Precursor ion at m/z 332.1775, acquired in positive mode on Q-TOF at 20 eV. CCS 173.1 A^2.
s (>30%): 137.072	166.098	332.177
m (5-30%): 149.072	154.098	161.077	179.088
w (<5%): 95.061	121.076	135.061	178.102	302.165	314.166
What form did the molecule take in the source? [M+H]+
What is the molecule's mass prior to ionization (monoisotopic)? 331.1696
Report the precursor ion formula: C18H23FN3O2+
Which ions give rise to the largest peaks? 179.088 C11H12FO+; 161.077 C11H10F+; 95.061 C5H7N2+
Fragment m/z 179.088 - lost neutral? C7H11N3O
Based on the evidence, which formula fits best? C18H22FN3O2
Q: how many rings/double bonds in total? 9
Predicted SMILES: Cn1nccc1CCC(=O)NCC1CCOC1c1ccc(F)cc1
